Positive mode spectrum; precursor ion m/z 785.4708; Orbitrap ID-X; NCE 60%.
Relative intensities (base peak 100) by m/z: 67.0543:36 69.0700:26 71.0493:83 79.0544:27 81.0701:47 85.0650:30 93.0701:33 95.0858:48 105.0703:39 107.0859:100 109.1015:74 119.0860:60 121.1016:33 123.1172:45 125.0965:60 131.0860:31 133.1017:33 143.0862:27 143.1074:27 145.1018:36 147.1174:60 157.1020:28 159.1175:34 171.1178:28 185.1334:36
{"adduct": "[M+H]+", "precursor_ion": "C41H69O14+", "formula": "C41H68O14", "name": "Isoastragaloside IV", "smiles": "C1(C2(C)CCC(C(C)(C)OC3OC(CO)C(O)C(O)C3O)O2)C(O)CC2(C)C3CC(O)C4C(C)(C)C(OC5OCC(O)C(O)C5O)CCC45CC35CCC12C", "main_family": "Fabaceae"}
